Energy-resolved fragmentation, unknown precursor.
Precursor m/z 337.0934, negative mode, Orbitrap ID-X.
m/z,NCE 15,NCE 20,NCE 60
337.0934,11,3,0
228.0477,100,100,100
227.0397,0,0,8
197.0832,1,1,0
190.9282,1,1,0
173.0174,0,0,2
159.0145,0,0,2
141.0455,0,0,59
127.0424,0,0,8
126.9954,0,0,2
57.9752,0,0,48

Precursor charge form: [M-H]-. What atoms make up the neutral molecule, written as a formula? C18H15FN4S. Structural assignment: Cn1c(SCc2ccc(F)cc2)nnc1-c1c[nH]c2ccccc12.
